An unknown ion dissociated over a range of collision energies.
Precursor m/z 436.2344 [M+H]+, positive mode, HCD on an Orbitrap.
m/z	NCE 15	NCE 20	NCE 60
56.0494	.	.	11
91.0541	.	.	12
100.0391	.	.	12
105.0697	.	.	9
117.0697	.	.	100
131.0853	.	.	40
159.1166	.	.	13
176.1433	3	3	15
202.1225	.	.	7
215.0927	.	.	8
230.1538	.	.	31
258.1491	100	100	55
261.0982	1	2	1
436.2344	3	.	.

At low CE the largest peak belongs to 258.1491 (C16H20NO2+); by high CE, 117.0697 (C9H9+) is largest.
Formula	C24H29N5O3
Smiles	Cn1c(=O)n(C)c2nc(NC(=O)CCC(=O)N3CCC(C)(c4ccccc4)CC3)ccc21
